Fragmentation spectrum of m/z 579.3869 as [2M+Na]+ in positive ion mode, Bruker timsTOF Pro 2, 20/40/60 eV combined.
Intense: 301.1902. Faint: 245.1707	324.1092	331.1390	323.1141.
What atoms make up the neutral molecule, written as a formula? C16H26N2O2.
